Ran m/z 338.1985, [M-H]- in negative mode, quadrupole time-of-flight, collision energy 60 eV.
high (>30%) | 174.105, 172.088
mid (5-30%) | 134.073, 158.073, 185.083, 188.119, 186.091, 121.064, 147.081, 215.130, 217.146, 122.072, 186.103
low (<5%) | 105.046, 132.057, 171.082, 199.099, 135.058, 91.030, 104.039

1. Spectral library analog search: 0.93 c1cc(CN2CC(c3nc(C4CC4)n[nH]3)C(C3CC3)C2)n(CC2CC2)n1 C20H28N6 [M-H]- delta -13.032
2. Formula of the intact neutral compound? C19H25N5O
3. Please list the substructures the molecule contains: tertiary amine; pyrrolidine
4. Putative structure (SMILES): c1nc(C2CC2)oc1CN1CC(c2nc(C3CC3)n[nH]2)C(C2CC2)C1
